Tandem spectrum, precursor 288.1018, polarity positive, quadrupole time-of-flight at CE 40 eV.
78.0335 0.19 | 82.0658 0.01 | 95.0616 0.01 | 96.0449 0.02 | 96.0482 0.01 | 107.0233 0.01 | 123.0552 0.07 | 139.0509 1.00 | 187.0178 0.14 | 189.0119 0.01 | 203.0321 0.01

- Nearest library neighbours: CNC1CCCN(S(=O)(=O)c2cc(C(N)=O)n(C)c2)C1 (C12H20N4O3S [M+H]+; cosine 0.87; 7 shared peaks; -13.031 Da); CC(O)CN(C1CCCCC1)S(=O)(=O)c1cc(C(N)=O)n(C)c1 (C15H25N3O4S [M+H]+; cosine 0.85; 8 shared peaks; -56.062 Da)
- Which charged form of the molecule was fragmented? [M+H]+
- Formula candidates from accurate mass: C11H14F5NO2 (+0.2 ppm), C19H13NO2 (-0.4 ppm), C11H17N3O4S (+1.9 ppm), C14H16F3NS (-3.6 ppm), C11H18ClN5S (-9.1 ppm); 39 CHNOPSFCl formulas within 10 ppm
- Which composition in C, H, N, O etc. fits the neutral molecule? C11H17N3O4S
- Number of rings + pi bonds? 5
- Enter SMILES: Cn1cc(S(=O)(=O)N2CCC(C)(O)C2)cc1C(N)=O
